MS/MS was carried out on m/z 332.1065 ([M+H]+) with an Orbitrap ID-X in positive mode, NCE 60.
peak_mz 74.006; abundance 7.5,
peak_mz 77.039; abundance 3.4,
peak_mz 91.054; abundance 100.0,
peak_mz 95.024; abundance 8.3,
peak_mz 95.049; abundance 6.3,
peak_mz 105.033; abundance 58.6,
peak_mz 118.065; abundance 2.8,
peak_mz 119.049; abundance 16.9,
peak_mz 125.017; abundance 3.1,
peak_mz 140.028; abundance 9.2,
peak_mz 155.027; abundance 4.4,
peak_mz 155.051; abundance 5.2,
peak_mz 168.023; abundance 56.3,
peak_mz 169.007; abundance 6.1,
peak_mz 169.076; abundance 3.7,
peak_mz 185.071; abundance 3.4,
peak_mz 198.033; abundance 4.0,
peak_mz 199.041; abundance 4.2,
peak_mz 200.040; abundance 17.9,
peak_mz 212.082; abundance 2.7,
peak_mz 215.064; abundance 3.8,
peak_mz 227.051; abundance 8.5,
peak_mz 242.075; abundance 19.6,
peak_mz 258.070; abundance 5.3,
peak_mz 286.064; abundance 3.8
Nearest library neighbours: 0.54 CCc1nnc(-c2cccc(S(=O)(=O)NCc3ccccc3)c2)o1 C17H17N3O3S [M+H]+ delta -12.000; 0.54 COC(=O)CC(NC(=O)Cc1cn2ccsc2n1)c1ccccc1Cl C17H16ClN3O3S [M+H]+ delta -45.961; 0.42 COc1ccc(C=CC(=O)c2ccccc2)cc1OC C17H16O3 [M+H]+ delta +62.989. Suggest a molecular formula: C16H17N3O3S. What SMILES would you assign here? CCOC(=O)c1cnc(SC)nc1NCC(=O)c1ccccc1.
